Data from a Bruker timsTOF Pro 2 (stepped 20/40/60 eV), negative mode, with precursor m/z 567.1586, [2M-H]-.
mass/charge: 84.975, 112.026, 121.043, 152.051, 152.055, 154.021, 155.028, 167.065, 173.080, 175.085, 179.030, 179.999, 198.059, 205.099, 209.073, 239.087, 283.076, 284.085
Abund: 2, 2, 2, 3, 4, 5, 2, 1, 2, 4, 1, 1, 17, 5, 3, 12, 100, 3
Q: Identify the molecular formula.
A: C12H16N2O4S
Q: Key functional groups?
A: carboxylic acid, amide, thiazole
Q: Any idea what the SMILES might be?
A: Cc1nc(C(=O)N(CC(=O)O)C2CCOCC2)cs1
